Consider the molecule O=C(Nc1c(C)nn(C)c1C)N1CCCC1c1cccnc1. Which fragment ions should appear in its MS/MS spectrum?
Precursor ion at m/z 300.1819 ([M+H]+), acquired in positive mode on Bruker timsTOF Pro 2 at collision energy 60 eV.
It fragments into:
80.0498	53	C5H6N+
82.0651	14	C5H8N+
83.0607	64	C4H7N2+
94.0660	16	C6H8N+
95.0611	15	C5H7N2+
106.0655	13	C7H8N+
109.0766	23	C6H9N2+
110.0848	20	C6H10N2+
111.0567	12	C5H7N2O+
117.0584	37	C8H7N+
121.0409	11	C6H5N2O+
124.0872	20	C6H10N3+
130.0659	30	C9H8N+
136.0514	11	C6H6N3O+
137.0595	41	C6H7N3O+
152.0825	100	C7H10N3O+
